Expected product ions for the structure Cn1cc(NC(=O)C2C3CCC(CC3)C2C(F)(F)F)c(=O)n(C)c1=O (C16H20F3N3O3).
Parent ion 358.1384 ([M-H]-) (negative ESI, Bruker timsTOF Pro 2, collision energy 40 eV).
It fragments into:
298.121 100
270.126 77
241.099 44
213.103 34
242.095 17
156.082 16
283.097 15
184.077 15
255.109 13
338.133 9
82.030 7
318.126 6
Ion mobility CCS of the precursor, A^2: 182.8
